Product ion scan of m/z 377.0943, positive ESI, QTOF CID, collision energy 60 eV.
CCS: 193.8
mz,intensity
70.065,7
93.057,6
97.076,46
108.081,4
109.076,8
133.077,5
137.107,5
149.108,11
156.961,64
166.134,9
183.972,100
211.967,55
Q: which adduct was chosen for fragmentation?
[M+H]+
Elemental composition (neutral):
C18H18Cl2N4O
Predicted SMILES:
Cc1nn(C)cc1C1CCCN1C(=O)c1[nH]c2ccc(Cl)cc2c1Cl
